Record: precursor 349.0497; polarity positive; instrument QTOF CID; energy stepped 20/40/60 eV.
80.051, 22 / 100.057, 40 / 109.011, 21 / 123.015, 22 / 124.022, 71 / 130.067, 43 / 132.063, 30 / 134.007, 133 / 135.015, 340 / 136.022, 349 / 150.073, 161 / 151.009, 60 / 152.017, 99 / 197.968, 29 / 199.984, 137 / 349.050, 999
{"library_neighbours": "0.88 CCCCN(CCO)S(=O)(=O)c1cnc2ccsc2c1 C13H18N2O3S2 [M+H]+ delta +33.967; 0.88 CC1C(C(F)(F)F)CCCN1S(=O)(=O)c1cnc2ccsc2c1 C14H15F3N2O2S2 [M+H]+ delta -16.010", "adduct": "[M+H]+", "candidate_formulas": "C23H8O4 (+0.5 ppm), C15H9F5O4 (+0.9 ppm), C13H14F2N2O3S2 (+3.0 ppm), C12H11ClF2N4O4 (-3.6 ppm), C9H17ClN2O8S (+8.6 ppm); 131 CHNOPSFCl formulas within 10 ppm", "formula": "C13H14F2N2O3S2", "precursor_ion": "C13H15F2N2O3S2+", "fragments": "152.017 C4H7FNO2S+; 150.073 C6H10F2NO+; 130.067 C6H9FNO+; 100.057 C5H7FN+", "smiles": "FC1(F)CCN(S(=O)(=O)c2cnc3ccsc3c2)CC1CO", "name": "(4,4-difluoro-1-{thieno[3,2-b]pyridine-6-sulfonyl}piperidin-3-yl)methanol"}
